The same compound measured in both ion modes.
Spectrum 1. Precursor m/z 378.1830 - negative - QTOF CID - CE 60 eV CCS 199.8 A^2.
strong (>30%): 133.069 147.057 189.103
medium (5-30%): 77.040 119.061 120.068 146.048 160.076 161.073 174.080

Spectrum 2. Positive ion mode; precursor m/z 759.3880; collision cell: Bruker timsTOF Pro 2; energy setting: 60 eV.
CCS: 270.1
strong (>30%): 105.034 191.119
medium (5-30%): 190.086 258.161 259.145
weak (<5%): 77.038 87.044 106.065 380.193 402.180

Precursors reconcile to 379.1903 from 378.1830 as [M-H]-; 379.1904 from 759.3880 as [2M+H]+.
{"formula": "C22H25N3O3", "fragments": "from the [2M+H]+ precursor, 259.145 C15H19N2O2+, 258.161 C15H20N3O+, 191.119 C11H15N2O+, 190.086 C11H12NO2+, 105.034 C7H5O+", "smiles": "C1CCC(=O)N1c1ccc(NC(=O)CCCNC(=O)c2ccccc2)cc1C"}
